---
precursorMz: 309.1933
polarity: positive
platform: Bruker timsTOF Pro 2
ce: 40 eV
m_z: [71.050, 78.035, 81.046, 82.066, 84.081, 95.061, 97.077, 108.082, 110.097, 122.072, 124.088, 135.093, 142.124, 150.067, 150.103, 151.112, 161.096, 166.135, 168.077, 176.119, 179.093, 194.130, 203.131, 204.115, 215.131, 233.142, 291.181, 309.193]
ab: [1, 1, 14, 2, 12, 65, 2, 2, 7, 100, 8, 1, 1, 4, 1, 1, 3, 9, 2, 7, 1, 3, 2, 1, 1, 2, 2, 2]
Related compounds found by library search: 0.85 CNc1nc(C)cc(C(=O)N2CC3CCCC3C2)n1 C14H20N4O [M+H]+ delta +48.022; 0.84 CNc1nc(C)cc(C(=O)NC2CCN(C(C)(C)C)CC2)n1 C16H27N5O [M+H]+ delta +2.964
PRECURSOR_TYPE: [M+H]+
Identify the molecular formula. C15H24N4O3
Which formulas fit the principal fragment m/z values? 194.130 C10H16N3O+, 176.119 C10H14N3+, 150.067 C7H8N3O+, 124.088 C6H10N3+, 122.072 C6H8N3+, 110.097 C7H12N+, 95.061 C5H7N2+, 84.081 C5H10N+
What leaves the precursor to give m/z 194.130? C5H9NO2
RDBE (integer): 6
Can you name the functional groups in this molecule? amide, methoxy, morpholine, pyrimidine
What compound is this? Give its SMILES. O=C(c1cc(C)nc(NC)n1)N1CC(COC)OC(C)(C)C1
